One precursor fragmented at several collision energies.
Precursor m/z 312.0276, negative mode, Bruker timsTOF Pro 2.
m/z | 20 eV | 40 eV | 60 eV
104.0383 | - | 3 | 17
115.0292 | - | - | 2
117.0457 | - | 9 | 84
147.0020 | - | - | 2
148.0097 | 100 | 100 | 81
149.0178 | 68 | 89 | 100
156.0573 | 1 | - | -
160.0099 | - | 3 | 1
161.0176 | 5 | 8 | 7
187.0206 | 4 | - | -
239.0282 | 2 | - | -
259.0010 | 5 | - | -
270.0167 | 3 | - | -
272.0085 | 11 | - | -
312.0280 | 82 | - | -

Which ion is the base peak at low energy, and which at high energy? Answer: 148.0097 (C7H4N2S-) and 149.0178 (C7H5N2S-), respectively.
{"adduct": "[M-H]-", "fragments": "149.0178 C7H5N2S-; 148.0097 C7H4N2S-; 117.0457 C7H5N2-", "formula": "C15H11N3OS2", "smiles": "c1csc(-c2cnc(CSc3nc4ccccc4[nH]3)o2)c1"}
